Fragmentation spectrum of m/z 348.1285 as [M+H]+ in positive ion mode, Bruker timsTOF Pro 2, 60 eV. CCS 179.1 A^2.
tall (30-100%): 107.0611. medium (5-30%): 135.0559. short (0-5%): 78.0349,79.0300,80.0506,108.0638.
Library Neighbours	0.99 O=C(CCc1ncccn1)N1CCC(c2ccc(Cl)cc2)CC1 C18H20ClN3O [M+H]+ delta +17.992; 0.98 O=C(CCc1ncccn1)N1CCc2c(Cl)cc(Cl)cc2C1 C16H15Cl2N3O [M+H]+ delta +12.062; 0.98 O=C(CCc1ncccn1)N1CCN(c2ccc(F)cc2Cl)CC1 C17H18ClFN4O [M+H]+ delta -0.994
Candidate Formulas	C18H19ClFN3O (+3.3 ppm), C11H13F4N9 (-5.1 ppm), C12H26FNO5S2 (-7.0 ppm), C10H25N3O6S2 (+7.9 ppm); 71 CHNOPSFCl formulas within 10 ppm
Formula	C18H19ClFN3O
Fragments	135.0559 C7H7N2O+
Smiles	O=C(CCc1ncccn1)N1CCC(F)(c2ccccc2Cl)CC1
